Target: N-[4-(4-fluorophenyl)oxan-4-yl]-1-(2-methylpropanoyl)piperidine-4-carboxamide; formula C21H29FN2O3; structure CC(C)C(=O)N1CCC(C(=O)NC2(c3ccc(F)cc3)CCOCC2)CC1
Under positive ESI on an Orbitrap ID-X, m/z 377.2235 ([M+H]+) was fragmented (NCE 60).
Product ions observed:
84.0805 ... 179 (C5H10N+) | 109.0446 ... 999 (C7H6F+) |
112.0755 ... 993 (C6H10NO+) | 121.0446 ... 492 (C8H6F+) |
123.0603 ... 410 (C8H8F+) | 129.1021 ... 219 (C6H13N2O+) |
135.0603 ... 358 (C9H8F+) | 149.0761 ... 635 (C10H10F+)
